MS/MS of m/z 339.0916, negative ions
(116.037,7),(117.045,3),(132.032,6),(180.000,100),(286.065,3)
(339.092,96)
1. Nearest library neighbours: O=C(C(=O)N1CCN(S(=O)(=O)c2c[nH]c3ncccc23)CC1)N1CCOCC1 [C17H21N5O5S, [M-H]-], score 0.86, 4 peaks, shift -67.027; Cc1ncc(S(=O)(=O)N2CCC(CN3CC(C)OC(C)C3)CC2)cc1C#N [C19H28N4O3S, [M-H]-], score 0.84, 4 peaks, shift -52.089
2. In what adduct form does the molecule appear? [M-H]-
3. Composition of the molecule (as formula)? C17H16N4O2S
4. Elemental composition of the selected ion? C17H15N4O2S-
5. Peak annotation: 286.065 C14H12N3O2S-; 180.000 C7H4N2O2S-; 116.037 C7H4N2-
6. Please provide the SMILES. C(#N)CCN(c1cccc(C)c1)S(=O)(=O)c1c[nH]c2ncccc12
7. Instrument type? Bruker timsTOF Pro 2
8. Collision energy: 20 eV
9. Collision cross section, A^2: 260.1
